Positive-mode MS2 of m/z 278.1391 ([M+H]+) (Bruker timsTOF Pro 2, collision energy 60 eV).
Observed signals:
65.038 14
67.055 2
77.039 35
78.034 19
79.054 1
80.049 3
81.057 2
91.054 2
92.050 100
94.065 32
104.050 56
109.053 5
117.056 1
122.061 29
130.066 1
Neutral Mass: 277.1314
Precursor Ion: C15H20NO4+
Fragments: 122.061 C7H8NO+; 109.053 C6H7NO+; 104.050 C7H6N+; 94.065 C6H8N+; 92.050 C6H6N+; 78.034 C5H4N+; 77.039 C6H5+; 65.038 C5H5+
Formula: C15H19NO4
Rdbe: 7
Smiles: CCOC(=O)COc1cccc(NC(=O)C2CCC2)c1
Name: ethyl 2-(3-cyclobutaneamidophenoxy)acetate
